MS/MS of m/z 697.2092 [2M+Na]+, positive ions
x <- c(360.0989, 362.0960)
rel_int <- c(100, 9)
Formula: C15H19N3O4S
Instrument: Bruker timsTOF Pro 2
Collision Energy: 60 eV
Ccs: 242.2
